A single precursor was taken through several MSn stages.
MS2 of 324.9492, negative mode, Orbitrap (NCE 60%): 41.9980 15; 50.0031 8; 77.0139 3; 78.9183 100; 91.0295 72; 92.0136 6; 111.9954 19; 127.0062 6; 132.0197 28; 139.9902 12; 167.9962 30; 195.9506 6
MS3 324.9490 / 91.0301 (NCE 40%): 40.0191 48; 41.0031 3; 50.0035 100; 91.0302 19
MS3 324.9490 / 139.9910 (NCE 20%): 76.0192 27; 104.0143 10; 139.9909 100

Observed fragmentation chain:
C11H7BrClN4O-, minus C6H4BrClN2O gives C5H3N2-
{"adduct": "[M-H]-", "formula": "C11H8BrClN4O", "smiles": "N(Nc1cccc(Cl)n1)C(=O)c1cncc(Br)c1"}
